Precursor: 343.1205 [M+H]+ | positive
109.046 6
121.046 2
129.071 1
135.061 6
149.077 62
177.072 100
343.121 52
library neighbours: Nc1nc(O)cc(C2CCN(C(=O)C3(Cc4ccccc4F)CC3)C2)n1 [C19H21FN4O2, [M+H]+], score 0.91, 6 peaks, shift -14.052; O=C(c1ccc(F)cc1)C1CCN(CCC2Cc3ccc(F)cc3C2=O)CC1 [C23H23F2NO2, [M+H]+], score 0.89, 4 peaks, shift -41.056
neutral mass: 342.1128
candidate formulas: C17H15FN4O3 (+1.2 ppm), C11H16FN8O2P (+4.2 ppm), C18H24Cl2O2 (-6.2 ppm); 76 CHNOPSFCl formulas within 10 ppm
formula: C17H15FN4O3
smiles: Cn1cc(-c2noc(C3(Cc4ccc(F)cc4)CC3)n2)c(=O)[nH]c1=O
instrument: Bruker timsTOF Pro 2
collision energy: 20 eV
ccs: 176.0
